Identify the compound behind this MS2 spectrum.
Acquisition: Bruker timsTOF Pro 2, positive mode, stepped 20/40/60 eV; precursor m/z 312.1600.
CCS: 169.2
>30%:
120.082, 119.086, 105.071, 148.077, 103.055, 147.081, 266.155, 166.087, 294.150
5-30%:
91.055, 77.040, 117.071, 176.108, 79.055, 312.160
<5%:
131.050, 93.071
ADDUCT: [M+H]+
FORMULA: C19H21NO3
SMILES: Cc1ccccc1CCC(=O)NCC(C(=O)O)c1ccccc1
NAME: 3-[3-(2-methylphenyl)propanamido]-2-phenylpropanoic acid
